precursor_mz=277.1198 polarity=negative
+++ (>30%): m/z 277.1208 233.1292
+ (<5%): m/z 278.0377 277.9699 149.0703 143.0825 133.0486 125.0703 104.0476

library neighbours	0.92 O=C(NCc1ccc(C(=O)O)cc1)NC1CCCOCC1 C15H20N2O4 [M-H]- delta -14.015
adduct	[M-H]-
formula	C14H18N2O4
neutral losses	CO2 (carbon dioxide) to 233.1292
smiles	O=C(NCc1ccc(C(=O)O)cc1)NC1CCCOC1
instrument	Bruker timsTOF Pro 2
collision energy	20/40/60 eV combined
ccs	191.4
